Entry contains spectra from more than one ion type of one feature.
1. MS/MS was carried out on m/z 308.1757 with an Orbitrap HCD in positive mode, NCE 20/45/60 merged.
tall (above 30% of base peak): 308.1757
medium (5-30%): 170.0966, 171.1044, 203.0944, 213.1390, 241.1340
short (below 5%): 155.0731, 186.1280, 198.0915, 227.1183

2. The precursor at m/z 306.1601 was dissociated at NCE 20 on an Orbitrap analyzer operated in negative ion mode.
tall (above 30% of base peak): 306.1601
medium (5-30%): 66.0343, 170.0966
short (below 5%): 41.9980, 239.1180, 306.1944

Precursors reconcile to 307.1684 from 308.1757 as [M+H]+; 307.1674 from 306.1601 as [M-H]-.
Determine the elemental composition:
C19H21N3O
Key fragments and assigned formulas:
from the [M-H]- precursor, 66.0343 C4H4N-
2D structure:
CC(C)c1cc(C(=O)NCCn2cccc2)c2ccccc2n1
